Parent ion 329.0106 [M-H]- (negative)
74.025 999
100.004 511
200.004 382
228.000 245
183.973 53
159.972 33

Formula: C13H12Cl2N2O4
Diagnostic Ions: 74.025 = glycinate
Smiles: c1(Cl)cc(N2CCC(C(=O)NCC(=O)O)C2=O)ccc1Cl
Instrument: Bruker timsTOF Pro 2
Collision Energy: 40 eV
Ccs: 172.2
